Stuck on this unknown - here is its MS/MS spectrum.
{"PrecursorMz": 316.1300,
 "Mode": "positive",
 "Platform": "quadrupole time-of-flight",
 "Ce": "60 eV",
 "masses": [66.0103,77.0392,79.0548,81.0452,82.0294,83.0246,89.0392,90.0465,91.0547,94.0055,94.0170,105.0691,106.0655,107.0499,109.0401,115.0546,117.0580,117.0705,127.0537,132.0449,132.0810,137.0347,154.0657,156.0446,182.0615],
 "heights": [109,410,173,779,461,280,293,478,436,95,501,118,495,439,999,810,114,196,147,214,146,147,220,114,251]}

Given [M+H]+, one obtains M = 316.1300 - 1.0073 = 315.1227 Da.
43 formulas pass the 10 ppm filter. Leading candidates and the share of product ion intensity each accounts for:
C16H17N3O4 +2.6 ppm, 97%
C10H18N7O3P +5.9 ppm, 97%
C9H14FN9O3 +7.5 ppm, 97%
C13H21N3O4S -8.1 ppm, 96%
C11H15F2N7O2 -8.9 ppm, 96%
Parsimony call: C16H17N3O4 (+2.6 ppm, RDBE 10) beats C10H18N7O3P, which covers the fragments equally but needs more heteroatom kinds.
Interpreting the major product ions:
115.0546 C9H7+, loss of C7H11N3O4
109.0401 C5H5N2O+, loss of C11H13NO3
106.0655 C7H8N+, loss of C9H10N2O4
94.0170 C4H2N2O+, loss of C12H16NO3
91.0547 C7H7+, loss of C9H11N3O4; benzyl/tropylium
90.0465 C7H6+, loss of C9H12N3O4
89.0392 C7H5+, loss of C9H13N3O4
81.0452 C4H5N2+, loss of C12H13NO4
77.0392 C6H5+, loss of C10H13N3O4; phenyl
Explained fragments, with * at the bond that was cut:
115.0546 *c1ccc(CC(*)C)cc1
109.0401 *c1ccc(OC)nn1
106.0655 *Cc1ccc(N*)cc1
94.0170 *Oc1ccc(*)nn1
The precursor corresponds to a C16H17N3O4 species with structure c1(OC)ccc(C(=O)Nc2ccc(CC(C)C(=O)O)cc2)nn1.
Note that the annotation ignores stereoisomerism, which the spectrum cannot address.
